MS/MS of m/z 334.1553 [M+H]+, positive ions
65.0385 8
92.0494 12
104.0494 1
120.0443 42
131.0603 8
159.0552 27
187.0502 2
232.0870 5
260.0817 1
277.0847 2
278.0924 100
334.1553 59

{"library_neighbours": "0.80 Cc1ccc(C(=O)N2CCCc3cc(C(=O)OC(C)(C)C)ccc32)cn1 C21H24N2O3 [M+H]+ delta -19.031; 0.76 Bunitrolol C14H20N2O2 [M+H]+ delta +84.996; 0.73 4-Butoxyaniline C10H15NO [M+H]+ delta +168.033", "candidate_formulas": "C13H24F4NO2P (-0.2 ppm), C20H19N3O2 (+0.9 ppm), C15H22F3N3S (-1.9 ppm), C14H25Cl2N5 (-2.0 ppm), C11H25ClFN3O5 (+4.0 ppm); 25 CHNOPSFCl formulas within 5 ppm", "formula": "C20H19N3O2", "neutral_losses": "C4H8 (butene) to 278.0924", "smiles": "CCCCn1c(=O)c(-c2nc3ccccc3[nH]2)c(O)c2ccccc21", "instrument": "Orbitrap ID-X, MSn scans merged into one pseudo-MS2", "collision_energy": "NCE 20/40/45/60 merged"}
